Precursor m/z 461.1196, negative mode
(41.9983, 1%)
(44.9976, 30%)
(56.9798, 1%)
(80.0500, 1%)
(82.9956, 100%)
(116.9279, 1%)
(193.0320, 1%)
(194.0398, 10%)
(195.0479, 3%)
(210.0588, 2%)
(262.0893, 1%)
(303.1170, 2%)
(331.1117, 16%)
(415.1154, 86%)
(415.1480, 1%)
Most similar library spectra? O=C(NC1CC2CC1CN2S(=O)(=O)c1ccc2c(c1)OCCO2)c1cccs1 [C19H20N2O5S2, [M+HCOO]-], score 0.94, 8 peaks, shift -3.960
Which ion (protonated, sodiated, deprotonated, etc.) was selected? [M+HCOO]-
Molecular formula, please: C21H24N2O3S2
Can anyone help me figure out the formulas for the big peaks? 415.1154 C21H23N2O3S2-, 331.1117 C17H19N2O3S-, 82.9956 C4H3S-
Annotated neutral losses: CH2O2 (formic acid from the adduct) to 415.1154
Structure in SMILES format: O=C(NC1CC2CC1CN2S(=O)(=O)c1ccc2c(c1)CCCC2)c1cccs1
MS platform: Orbitrap ID-X, MSn scans merged into one pseudo-MS2
Which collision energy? stepped or merged NCE 15/20/40/60
